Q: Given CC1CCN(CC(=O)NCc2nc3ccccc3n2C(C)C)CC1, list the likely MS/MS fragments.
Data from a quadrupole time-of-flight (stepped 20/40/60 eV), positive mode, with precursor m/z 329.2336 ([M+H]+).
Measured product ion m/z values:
[{329.2340, 100}; {112.1130, 70}; {146.0723, 14}; {188.1193, 11}; {230.1298, 7}; {131.0614, 6}; {173.1083, 5}; {119.0611, 5}; {140.1078, 4}; {188.0829, 4}]
CCS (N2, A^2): 186.8
